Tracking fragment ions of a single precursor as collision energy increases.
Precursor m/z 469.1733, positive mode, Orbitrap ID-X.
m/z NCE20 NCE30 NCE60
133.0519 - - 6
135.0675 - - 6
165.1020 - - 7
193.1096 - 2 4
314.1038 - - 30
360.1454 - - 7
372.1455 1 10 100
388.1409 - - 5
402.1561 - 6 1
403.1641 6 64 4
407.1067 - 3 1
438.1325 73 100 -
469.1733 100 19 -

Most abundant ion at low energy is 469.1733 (C23H26ClN6O3+); at high energy it is 372.1455 (C21H18N5O2+).
- Ionized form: [M+H]+
- Annotate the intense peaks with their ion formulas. 438.1325 C22H21ClN5O3+; 372.1455 C21H18N5O2+; 314.1038 C18H12N5O+
- State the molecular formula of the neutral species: C23H25ClN6O3
- Predicted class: Morpholines
- 2D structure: CNC(=O)c1ccccc1Nc1nc(Nc2ccc(N3CCOCC3)cc2OC)ncc1Cl
